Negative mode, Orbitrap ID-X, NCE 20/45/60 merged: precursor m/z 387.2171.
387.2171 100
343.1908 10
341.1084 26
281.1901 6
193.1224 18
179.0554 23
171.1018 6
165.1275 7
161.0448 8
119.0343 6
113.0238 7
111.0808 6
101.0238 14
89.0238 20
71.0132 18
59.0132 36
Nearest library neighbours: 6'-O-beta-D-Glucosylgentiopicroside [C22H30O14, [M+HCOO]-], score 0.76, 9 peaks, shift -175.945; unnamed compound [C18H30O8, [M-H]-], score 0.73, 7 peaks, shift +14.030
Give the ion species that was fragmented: [M-H]-
Identify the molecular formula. C23H32O5
Which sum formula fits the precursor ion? C23H31O5-
Determine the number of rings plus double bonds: 8
Likely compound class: Fatty Acyls
Best-matching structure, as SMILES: O=C(O)CCCC=CCC1C(O)CC(O)C1C=CC(O)CCc1ccccc1
What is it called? Bimatoprost Acid
